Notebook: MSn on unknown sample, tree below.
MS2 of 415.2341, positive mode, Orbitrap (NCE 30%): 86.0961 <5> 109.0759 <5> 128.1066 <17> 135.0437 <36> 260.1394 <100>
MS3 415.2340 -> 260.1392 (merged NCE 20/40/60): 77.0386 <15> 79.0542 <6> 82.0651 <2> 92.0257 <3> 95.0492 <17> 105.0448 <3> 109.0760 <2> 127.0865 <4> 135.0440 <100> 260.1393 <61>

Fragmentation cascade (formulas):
C22H31N4O4+ -(C8H13NO2)-> C14H18N3O2+
Q: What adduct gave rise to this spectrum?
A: [M+H]+
Q: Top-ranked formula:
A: C22H30N4O4
Q: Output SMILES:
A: CCC(C)C(NC(C)=O)C(=O)N1CCC(c2noc(-c3ccccc3OC)n2)CC1
